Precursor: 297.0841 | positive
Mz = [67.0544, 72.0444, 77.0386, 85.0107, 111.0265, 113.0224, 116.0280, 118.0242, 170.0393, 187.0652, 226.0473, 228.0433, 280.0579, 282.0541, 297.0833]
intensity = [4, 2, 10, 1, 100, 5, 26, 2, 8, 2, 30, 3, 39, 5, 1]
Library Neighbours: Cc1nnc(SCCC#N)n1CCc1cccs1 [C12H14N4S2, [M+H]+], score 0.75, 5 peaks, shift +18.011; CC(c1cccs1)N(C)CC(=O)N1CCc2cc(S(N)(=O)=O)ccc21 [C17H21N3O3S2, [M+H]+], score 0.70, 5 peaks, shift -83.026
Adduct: [M+H]+
Candidate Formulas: C12H16N4OS2 (+0.9 ppm), C10H21N2O2PS2 (-4.7 ppm), C10H16O10 (+8.4 ppm); 53 CHNOPSFCl formulas within 10 ppm
Formula: C12H16N4OS2
Neutral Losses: H3N (ammonia) to 280.0579
Smiles: Cc1nnc(SCCC(N)=O)n1CCc1cccs1
Instrument: Bruker timsTOF Pro 2
Collision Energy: stepped 20/40/60 eV
Ccs: 158.9
